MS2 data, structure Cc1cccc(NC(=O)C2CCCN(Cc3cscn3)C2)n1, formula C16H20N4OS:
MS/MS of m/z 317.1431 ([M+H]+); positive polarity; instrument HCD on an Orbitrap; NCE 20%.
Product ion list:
Dominant (over 30%)	317.143, 209.074, 109.076
Intermediate (5 to 30%)	189.138
Minor (up to 5%)	166.995
